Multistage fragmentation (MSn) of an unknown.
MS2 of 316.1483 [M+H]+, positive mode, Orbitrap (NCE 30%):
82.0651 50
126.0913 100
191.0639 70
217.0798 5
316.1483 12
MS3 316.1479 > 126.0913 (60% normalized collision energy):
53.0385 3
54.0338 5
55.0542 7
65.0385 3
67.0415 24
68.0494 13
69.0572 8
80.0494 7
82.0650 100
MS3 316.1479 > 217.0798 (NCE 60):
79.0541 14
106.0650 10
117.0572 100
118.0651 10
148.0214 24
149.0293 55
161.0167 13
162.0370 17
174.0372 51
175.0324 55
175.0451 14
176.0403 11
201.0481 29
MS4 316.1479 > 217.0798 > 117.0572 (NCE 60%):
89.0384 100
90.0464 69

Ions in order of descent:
C17H22N3OS+ -(C10H10N2S)-> C7H12NO+
C17H22N3OS+ -(C5H9NO)-> C12H13N2S+
1. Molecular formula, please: C17H21N3OS
2. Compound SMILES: C1(CCC(=O)Nc2ccc3nc(C4CC4)sc3c2)CCNC1
